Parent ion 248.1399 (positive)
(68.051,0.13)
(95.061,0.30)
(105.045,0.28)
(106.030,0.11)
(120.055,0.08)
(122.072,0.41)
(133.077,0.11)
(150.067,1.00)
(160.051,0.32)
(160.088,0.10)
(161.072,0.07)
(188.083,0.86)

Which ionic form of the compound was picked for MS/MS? [M+H]+. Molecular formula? C13H17N3O2. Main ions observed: 188.083 C10H10N3O+; 160.088 C9H10N3+; 160.051 C8H6N3O+; 150.067 C7H8N3O+; 133.077 C8H9N2+; 122.072 C6H8N3+; 120.055 C6H6N3+; 105.045 C6H5N2+. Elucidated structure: CCC(=O)Nc1cc(-c2ccco2)nn1C(C)C. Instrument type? Bruker timsTOF Pro 2. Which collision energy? 40 eV. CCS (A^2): 158.9.
